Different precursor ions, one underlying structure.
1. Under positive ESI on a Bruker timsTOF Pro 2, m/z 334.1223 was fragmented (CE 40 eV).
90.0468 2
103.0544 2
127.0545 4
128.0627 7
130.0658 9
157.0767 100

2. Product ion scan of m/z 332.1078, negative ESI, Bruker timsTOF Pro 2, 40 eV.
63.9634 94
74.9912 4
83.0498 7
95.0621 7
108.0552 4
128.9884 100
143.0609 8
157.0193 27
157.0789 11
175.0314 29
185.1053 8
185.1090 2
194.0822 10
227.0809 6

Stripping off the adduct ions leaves 333.1150 from 334.1223 as [M+H]+; 333.1151 from 332.1078 as [M-H]-.
1. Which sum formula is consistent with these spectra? C16H19N3O3S
2. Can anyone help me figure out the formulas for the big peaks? from the [M+H]+ precursor, 157.0767 C10H9N2+
3. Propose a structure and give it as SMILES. CC(C(=O)NC1CC1)S(=O)(=O)Cc1ccc(-n2cccn2)cc1
